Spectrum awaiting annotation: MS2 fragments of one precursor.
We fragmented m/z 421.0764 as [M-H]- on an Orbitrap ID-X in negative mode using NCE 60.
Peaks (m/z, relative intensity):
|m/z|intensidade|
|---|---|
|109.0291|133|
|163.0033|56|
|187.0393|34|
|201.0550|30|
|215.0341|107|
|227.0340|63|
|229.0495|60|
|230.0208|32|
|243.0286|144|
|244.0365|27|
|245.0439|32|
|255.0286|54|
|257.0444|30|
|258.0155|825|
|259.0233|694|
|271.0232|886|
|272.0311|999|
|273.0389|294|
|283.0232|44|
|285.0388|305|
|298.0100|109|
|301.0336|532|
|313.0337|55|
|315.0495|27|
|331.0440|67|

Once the [M-H]- adduct is accounted for, M = 421.0764 + 1.0073 = 422.0837 Da.
Candidates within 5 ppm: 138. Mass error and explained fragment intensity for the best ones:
C20H19FO7S +0.3 ppm, 99%
C18H13F3N4O5 -0.3 ppm, 100%
C12H15FN6O10 +0.7 ppm, 100%
C16H18N6O4S2 +1.4 ppm, 99%
C19H18O11 -2.9 ppm, 100%
Tied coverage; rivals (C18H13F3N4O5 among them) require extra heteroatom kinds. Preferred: C19H18O11, -2.9 ppm, RDBE 11.
Working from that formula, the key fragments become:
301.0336 C15H9O7-, loss of C4H8O4
285.0388 C15H9O6-, loss of C4H8O5
273.0389 C14H9O6-, loss of C5H8O5
272.0311 C14H8O6-, loss of C5H9O5
271.0232 C14H7O6-, loss of C5H10O5
259.0233 C13H7O6-, loss of an anhydrohexose (C6H10O5)
258.0155 C13H6O6-, loss of C6H11O5
Pretty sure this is Mangiferin, C19H18O11, SMILES O=c1c2cc(O)c(O)cc2oc2cc(O)c(C3OC(CO)C(O)C(O)C3O)c(O)c12.
NP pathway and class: Shikimates and Phenylpropanoids / Xanthones
Organisms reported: Mangifera indica, Salacia reticulata, Hypericum sampsonii, among others
